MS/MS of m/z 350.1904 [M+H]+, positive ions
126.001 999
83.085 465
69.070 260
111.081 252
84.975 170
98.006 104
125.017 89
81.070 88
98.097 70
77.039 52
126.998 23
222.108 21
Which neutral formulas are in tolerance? C18H27N3O2S (+2.1 ppm), C15H29Cl2N5 (+8.9 ppm), C23H27NS (-9.4 ppm); 39 CHNOPSFCl formulas within 10 ppm
Anyone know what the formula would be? C18H27N3O2S
Peak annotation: 126.001 C5H4NOS+; 83.085 C6H11+; 69.070 C5H9+
What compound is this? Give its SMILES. Cc1nscc1C(=O)NC1CCCCN(C(=O)C2(C(C)C)CC2)C1
Record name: 3-methyl-N-[(3S)-1-[1-(propan-2-yl)cyclopropanecarbonyl]azepan-3-yl]-1,2-thiazole-4-carboxamide
Instrument: Bruker timsTOF Pro 2
Which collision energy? 60 eV
Collision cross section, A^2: 186.3
